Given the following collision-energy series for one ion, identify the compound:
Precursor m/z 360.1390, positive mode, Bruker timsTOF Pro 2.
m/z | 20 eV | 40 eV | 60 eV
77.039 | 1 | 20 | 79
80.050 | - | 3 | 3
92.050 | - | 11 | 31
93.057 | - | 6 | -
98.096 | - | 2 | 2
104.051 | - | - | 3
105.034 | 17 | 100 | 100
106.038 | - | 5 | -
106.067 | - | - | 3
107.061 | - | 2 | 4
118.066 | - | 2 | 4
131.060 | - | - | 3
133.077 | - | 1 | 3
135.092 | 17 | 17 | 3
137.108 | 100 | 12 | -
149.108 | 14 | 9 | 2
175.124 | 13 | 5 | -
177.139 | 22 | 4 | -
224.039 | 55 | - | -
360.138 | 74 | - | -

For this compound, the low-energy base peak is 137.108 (C8H13N2+) and the high-energy base peak is 105.034 (C7H5O+).
Note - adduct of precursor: [M+H]+. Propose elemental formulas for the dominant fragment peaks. 224.039 C10H10NO3S+, 137.108 C8H13N2+, 135.092 C8H11N2+, 105.034 C7H5O+, 92.050 C6H6N+, 77.039 C6H5+. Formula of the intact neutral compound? C18H21N3O3S. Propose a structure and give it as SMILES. CCN(Cc1ccccn1)S(=O)(=O)C1CN(C(=O)c2ccccc2)C1.
